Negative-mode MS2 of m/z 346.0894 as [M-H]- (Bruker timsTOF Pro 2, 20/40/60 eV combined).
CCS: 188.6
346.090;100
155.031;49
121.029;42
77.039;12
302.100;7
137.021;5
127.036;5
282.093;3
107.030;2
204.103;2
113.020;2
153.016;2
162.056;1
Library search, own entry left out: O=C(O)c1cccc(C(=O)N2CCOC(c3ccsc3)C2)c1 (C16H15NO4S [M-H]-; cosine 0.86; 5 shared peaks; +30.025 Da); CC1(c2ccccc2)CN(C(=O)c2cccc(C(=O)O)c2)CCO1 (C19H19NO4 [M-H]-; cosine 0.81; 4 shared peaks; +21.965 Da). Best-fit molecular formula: C18H15F2NO4. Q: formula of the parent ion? C18H14F2NO4-. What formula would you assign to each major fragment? 155.031 C8H5F2O-; 121.029 C7H5O2-; 77.039 C6H5-. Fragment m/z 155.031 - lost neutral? C10H9NO3. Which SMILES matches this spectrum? O=C(O)c1cccc(C(=O)N2CCOC(c3ccc(F)c(F)c3)C2)c1.
